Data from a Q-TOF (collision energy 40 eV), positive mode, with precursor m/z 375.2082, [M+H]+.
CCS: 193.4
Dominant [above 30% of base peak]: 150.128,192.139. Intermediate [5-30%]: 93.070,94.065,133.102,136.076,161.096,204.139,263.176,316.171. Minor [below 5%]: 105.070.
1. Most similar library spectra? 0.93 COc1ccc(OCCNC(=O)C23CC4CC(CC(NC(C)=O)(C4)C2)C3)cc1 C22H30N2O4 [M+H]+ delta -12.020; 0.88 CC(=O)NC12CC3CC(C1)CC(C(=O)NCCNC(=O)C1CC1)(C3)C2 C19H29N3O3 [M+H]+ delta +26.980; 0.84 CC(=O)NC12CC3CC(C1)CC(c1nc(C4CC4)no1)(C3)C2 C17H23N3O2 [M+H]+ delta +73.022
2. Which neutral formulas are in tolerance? C21H27FN2O3 (+0.9 ppm), C14H24F2N8O2 (+5.1 ppm), C19H27ClN6 (+6.3 ppm), C14H32F2N4OS2 (+6.3 ppm), C16H33F3N2S2 (-7.5 ppm); 63 CHNOPSFCl formulas within 10 ppm
3. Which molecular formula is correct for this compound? C21H27FN2O3
4. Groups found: amide, benzene ring, aryl fluoride
5. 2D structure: C1C2CC3(NC(C)=O)CC1CC(C(=O)NCCOc1ccccc1F)(C2)C3
